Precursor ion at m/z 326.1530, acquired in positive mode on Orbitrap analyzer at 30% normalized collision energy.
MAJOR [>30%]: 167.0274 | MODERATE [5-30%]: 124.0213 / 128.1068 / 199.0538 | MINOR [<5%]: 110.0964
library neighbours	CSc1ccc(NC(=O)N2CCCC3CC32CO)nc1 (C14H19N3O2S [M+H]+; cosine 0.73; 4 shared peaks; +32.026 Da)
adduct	[M+H]+
neutral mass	325.1460
candidate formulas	C15H23N3O3S (-0.9 ppm), C13H17F2N7O (-1.7 ppm), C17H24ClNO3 (+3.9 ppm), C12H24FN3O4S (-4.4 ppm); 17 CHNOPSFCl formulas within 5 ppm
formula	C15H23N3O3S
fragments	199.0538 C8H11N2O2S+, 167.0274 C7H7N2OS+, 128.1068 C7H14NO+, 124.0213 C6H6NS+, 110.0964 C7H12N+
smiles	COC(C)c1nc(CNC(=O)N2CCC3(CCO3)CC2)cs1
